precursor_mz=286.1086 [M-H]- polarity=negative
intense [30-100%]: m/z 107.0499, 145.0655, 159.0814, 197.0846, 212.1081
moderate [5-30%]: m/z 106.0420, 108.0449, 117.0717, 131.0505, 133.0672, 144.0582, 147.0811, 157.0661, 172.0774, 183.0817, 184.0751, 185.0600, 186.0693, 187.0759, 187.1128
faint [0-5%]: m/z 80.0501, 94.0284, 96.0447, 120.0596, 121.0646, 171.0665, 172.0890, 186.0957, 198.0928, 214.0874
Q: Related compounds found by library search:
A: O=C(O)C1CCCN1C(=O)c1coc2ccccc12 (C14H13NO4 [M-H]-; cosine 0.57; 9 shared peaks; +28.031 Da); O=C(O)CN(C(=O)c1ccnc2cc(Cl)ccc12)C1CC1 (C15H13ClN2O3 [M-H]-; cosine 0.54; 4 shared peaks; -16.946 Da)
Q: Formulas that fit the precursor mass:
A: C16H17NO4 (+0.4 ppm), C11H18ClN5O2 (+3.4 ppm), C9H14FN7O3 (+5.8 ppm); 30 CHNOPSFCl formulas within 10 ppm
Q: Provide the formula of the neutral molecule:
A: C16H17NO4
Q: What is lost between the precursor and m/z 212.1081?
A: C2H2O3
Q: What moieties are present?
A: carboxylic acid, amide, benzene ring, furan
Q: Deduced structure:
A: Cc1c(C(=O)N(CC(=O)O)C2CC2)oc2c(C)cccc12
Q: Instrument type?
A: Bruker timsTOF Pro 2
Q: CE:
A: 40 eV
Q: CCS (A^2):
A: 172.2
